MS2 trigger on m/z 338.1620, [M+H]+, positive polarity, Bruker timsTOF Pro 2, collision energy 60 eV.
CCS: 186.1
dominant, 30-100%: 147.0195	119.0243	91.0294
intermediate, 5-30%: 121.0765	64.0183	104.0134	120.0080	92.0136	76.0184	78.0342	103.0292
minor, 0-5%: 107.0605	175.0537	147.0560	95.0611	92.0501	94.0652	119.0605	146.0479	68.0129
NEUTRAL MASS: 337.1539
PRECURSOR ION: C18H20N5O2+
FRAGMENTS: 147.0195 C7H3N2O2+, 119.0243 C6H3N2O+, 91.0294 C5H3N2+
FORMULA: C18H19N5O2
RDBE: 12
GROUPS: amide, aniline nitrogen, pyridine, piperazine
SMILES: CCc1noc2ncc(C(=O)N3CCN(c4ccccn4)CC3)cc12
